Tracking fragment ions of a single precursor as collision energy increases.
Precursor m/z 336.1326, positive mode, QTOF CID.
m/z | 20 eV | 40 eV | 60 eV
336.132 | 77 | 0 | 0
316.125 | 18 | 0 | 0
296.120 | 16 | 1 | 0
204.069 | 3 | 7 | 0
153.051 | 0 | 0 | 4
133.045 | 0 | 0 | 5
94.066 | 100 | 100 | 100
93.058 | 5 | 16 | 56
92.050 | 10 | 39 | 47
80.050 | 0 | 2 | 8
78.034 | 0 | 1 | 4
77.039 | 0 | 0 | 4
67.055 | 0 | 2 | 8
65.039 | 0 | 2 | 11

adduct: [M+H]+
formula: C17H16F3N3O
smiles: FC(F)(F)c1ccccc1C1C(=O)NCCN1Cc1cccnc1
